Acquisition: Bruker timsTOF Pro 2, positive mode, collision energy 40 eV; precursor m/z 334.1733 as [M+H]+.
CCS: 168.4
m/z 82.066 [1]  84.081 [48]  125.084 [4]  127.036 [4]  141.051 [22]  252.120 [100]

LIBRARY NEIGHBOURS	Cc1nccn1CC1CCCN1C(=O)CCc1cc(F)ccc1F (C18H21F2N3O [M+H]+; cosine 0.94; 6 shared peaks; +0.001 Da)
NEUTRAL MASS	333.1653
FORMULA	C18H21F2N3O
FRAGMENTS	252.120 C14H16F2NO+; 141.051 C8H7F2+; 127.036 C7H5F2+; 125.084 C7H11NO+; 84.081 C5H10N+
NAME	3-(2,3-difluorophenyl)-1-{2-[(2-methyl-1H-imidazol-1-yl)methyl]pyrrolidin-1-yl}propan-1-one
SMILES	n1(CC2CCCN2C(=O)CCc2cccc(F)c2F)ccnc1C
